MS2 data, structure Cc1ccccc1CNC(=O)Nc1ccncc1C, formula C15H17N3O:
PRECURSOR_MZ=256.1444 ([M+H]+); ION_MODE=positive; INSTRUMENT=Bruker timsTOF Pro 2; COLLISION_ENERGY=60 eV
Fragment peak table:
# >30%
109.0764 [C6H9N2+]
# 5-30%
80.0500 [C5H6N+], 82.0657, 92.0500 [C6H6N+], 93.0468 [C5H5N2+], 94.0530 [C5H6N2+], 105.0706 [C8H9+], 108.0687 [C6H8N2+], 135.0556 [C7H7N2O+]
# <5%
77.0391 [C6H5+], 107.0609 [C6H7N2+]
CCS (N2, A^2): 163.3
